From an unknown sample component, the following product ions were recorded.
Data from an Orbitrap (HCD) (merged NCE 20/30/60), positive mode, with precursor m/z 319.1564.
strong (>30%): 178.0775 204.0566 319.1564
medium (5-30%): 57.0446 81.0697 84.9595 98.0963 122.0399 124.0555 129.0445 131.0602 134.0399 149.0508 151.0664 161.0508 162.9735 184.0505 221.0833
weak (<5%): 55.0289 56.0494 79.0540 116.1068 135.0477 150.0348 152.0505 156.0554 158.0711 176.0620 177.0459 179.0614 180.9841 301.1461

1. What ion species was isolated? [M+H]+
2. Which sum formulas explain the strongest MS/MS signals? 221.0833 C10H10FN4O+, 204.0566 C10H7FN3O+, 178.0775 C9H9FN3+
3. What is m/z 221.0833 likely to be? C10H10FN4O+
4. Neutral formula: C16H19FN4O2
5. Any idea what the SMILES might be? O=C(Nc1cnn(-c2ccccc2F)c1)NC1CCC(O)CC1
